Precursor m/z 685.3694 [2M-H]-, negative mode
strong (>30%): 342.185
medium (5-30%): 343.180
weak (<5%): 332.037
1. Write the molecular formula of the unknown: C19H25N3O3
2. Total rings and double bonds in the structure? 9
3. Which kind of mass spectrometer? Bruker timsTOF Pro 2
4. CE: 20 eV
5. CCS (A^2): 256.4
